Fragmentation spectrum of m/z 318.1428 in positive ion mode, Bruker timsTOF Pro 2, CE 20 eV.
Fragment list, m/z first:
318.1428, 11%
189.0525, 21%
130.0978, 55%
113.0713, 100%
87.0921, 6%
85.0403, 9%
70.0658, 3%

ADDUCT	[M+H]+
FORMULA	C14H18F3N3O2
SMILES	CC(NC(=O)N1CCC(N)C1)c1cccc(OC(F)(F)F)c1
NAME	(3S)-3-amino-N-{1-[3-(trifluoromethoxy)phenyl]ethyl}pyrrolidine-1-carboxamide
